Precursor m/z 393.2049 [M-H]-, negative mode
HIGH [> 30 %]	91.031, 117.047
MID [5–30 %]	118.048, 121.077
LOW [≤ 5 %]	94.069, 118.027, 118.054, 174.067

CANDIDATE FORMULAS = C21H26N6O2 (+1.1 ppm), C15H28F2N6O4 (-4.7 ppm), C19H36Cl2N2O2 (-8.1 ppm); 65 CHNOPSFCl formulas within 10 ppm
FORMULA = C21H26N6O2
FRAGMENTS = 121.077 C7H9N2-; 117.047 C7H5N2-; 91.031 C5H3N2-
GROUPS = amide, lactam, pyridine, imidazole, pyrazole
SMILES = Cn1cc(C2C(CNC(=O)c3ccn4cncc4c3)CC(=O)N2C(C)(C)C)cn1
INSTRUMENT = Bruker timsTOF Pro 2
COLLISION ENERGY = 60 eV
CCS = 200.1
